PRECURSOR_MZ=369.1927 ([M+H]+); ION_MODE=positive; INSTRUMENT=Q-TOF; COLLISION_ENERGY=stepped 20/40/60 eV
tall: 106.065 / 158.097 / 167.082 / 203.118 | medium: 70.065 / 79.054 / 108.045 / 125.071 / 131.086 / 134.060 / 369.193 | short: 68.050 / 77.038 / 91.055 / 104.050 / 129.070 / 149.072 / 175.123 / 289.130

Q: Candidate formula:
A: C20H24N4O3
Q: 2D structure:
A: CC(=O)NCc1cc(OC2CCN(C(C(N)=O)c3ccccc3)C2)ccn1
Q: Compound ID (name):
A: N-{[4-({1-[carbamoyl(phenyl)methyl]pyrrolidin-3-yl}oxy)pyridin-2-yl]methyl}acetamide
